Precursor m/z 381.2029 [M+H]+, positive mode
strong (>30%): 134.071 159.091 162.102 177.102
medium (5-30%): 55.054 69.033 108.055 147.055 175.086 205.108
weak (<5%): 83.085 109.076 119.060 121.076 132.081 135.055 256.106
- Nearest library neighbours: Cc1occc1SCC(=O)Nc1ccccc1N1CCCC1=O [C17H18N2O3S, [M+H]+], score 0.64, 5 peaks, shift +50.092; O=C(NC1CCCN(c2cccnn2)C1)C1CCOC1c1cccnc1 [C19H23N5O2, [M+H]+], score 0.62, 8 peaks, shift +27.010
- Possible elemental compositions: C20H24N6O2 (-1.2 ppm), C12H26ClFN10O (-1.9 ppm), C19H28N2O6 (+2.3 ppm), C19H37ClOS2 (-4.8 ppm), C19H28F4O3 (-4.8 ppm); 36 CHNOPSFCl formulas within 5 ppm
- Neutral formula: C20H24N6O2
- Major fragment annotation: 177.102 C10H13N2O+; 162.102 C9H12N3+; 159.091 C10H11N2+
- Annotated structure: O=C(Nc1ccccc1N1CCCC1=O)NC1CCCN(c2ncccn2)C1
- Which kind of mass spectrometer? Orbitrap ID-X
- CE: NCE 60
